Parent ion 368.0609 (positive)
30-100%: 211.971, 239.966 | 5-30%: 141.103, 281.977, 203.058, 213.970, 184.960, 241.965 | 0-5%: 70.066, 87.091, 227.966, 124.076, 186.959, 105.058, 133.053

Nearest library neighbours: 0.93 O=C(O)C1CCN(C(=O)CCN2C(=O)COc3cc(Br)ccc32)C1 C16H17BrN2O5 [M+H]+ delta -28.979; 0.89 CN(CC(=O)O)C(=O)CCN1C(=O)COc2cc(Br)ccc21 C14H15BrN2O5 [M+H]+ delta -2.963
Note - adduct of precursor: [M+H]+
So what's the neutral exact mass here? 367.0532
Anyone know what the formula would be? C15H18BrN3O3
Top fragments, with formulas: 281.977 C11H9BrNO3+, 239.966 C9H7BrNO2+, 211.971 C8H7BrNO+, 184.960 C7H6BrO+, 141.103 C7H13N2O+
Which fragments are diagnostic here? 70.066 = pyrrolinium (proline/pyrrolidine immonium)
Best-matching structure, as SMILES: NC1CCN(C(=O)CCN2C(=O)COc3cc(Br)ccc32)C1
Q: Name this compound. 4-{3-[(3R)-3-aminopyrrolidin-1-yl]-3-oxopropyl}-7-bromo-3,4-dihydro-2H-1,4-benzoxazin-3-one
Instrument: Bruker timsTOF Pro 2
Which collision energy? 40 eV
CCS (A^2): 178.9
